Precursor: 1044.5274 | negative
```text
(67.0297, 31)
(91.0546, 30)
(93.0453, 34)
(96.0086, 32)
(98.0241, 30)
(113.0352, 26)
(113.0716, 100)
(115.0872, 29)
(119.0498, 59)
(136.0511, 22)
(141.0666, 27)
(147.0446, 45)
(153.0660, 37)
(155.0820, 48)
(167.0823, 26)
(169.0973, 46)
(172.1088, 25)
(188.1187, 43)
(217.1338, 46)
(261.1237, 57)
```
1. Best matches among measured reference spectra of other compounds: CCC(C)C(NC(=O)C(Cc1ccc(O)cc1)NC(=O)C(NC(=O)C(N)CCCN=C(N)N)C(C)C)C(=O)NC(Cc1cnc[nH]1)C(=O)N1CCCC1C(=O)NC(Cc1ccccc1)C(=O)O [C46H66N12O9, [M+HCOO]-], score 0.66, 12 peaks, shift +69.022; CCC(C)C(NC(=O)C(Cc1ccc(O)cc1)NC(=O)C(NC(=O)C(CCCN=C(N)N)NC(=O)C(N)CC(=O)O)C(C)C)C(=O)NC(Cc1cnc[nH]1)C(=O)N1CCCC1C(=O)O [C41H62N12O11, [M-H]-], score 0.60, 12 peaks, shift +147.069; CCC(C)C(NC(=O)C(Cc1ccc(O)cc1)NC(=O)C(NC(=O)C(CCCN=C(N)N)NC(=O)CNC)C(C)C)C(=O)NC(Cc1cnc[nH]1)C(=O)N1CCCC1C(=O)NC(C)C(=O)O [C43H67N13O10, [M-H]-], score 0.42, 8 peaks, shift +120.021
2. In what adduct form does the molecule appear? [M-H]-
3. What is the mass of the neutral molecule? 1045.5345
4. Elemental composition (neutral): C50H71N13O12
5. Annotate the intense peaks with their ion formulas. 261.1237 C14H17N2O3-; 217.1338 C13H17N2O-; 147.0446 C9H7O2-; 119.0498 C8H7O-; 98.0241 C4H4NO2-; 96.0086 C4H2NO2-; 91.0546 C7H7-; 67.0297 C3H3N2-
6. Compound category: Amino acids, peptides, and analogues
7. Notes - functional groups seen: carboxylic acid; amide; phenol; primary amine; guanidine; benzene ring; pyrrolidine
8. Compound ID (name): Angiotensin ii
9. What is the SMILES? CCC(C)C(NC(=O)C(Cc1ccc(O)cc1)NC(=O)C(NC(=O)C(CCCN=C(N)N)NC(=O)C(N)CC(=O)O)C(C)C)C(=O)NC(Cc1cnc[nH]1)C(=O)N1CCCC1C(=O)NC(Cc1ccccc1)C(=O)O
10. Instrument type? Orbitrap ID-X, MSn scans merged into one pseudo-MS2
11. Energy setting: stepped or merged NCE 20/30/40/60
